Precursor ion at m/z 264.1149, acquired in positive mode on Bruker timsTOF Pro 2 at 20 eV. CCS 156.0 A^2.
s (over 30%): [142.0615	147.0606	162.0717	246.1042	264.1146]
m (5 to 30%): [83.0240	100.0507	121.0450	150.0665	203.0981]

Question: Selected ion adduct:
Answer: [M+H]+
Question: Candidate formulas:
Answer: C15H18ClNO (-0.3 ppm), C13H14FN3O2 (+2.4 ppm), C8H15ClFN7 (+5.6 ppm); 15 CHNOPSFCl formulas within 10 ppm
Question: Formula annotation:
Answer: C13H14FN3O2
Question: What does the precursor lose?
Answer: H2O (water) to 246.1042
Question: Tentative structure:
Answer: Cc1nnc(N2CC(O)CC2c2ccc(F)cc2)o1
